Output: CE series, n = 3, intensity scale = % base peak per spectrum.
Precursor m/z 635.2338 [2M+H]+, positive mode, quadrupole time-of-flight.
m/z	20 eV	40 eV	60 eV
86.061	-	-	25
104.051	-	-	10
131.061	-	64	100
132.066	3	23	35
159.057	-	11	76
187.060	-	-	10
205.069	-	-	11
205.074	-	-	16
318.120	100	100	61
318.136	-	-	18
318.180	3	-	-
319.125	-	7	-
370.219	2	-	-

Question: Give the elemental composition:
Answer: C14H15N5O4
Question: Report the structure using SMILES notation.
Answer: O=C(O)C1COCCN1C(=O)Cc1ccc(-n2cnnn2)cc1
Question: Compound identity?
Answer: 4-{2-[4-(1H-1,2,3,4-tetrazol-1-yl)phenyl]acetyl}morpholine-3-carboxylic acid
